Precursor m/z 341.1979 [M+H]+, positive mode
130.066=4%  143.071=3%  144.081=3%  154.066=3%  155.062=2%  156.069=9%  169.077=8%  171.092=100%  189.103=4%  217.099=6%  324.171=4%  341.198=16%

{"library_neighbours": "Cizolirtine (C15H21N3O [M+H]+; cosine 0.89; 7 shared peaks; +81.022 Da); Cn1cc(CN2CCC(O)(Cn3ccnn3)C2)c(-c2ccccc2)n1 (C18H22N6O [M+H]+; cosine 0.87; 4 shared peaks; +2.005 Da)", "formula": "C19H24N4O2", "precursor_ion": "C19H25N4O2+", "smiles": "CN(C)c1cc(C(=O)N2CCC(CC(N)=O)CC2)nc2ccccc12", "instrument": "Bruker timsTOF Pro 2", "collision_energy": "40 eV", "ccs": "182.6"}
